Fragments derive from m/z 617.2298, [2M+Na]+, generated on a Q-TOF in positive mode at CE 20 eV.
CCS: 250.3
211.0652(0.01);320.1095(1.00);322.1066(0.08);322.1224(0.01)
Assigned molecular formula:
C15H20FNO2S
